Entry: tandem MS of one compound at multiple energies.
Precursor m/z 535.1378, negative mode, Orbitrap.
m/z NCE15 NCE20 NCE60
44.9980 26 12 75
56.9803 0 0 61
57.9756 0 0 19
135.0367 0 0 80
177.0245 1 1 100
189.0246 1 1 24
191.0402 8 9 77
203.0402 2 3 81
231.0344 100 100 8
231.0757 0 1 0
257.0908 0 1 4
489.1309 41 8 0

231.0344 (C10H7N4OS-) dominates at low energy and 177.0245 (C7H5N4S-) at high energy.
1. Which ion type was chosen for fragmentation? [M+HCOO]-
2. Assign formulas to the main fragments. 489.1309 C25H19F2N6OS-, 231.0344 C10H7N4OS-, 203.0402 C9H7N4S-, 191.0402 C8H7N4S-, 189.0246 C8H5N4S-, 177.0245 C7H5N4S-, 135.0367 C7H4FN2-, 57.9756 CNS-
3. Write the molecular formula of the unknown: C25H20F2N6OS
4. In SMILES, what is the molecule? Cn1c(SCC(=O)N2N=C(c3ccc(F)cc3)CC2c2ccc(F)cc2)nnc1-c1ccncc1
